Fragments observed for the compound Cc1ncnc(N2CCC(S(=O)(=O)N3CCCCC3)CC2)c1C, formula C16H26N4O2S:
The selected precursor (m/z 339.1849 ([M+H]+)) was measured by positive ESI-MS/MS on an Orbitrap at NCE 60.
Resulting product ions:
176.118	999	C10H14N3+
136.087	633	C7H10N3+
148.087	539	C8H10N3+
137.095	378	C7H11N3+
162.103	264	C9H12N3+
160.100	222	C10H12N2+
163.110	205	C9H13N3+
108.068	191	C6H8N2+
